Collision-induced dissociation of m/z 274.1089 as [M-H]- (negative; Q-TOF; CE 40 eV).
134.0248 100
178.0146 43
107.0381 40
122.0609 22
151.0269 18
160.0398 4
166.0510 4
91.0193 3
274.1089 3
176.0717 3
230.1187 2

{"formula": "C15H17NO4", "name": "4-(cyclohex-3-ene-1-amido)-2-methoxybenzoic acid", "smiles": "COc1cc(NC(=O)C2CC=CCC2)ccc1C(=O)O"}
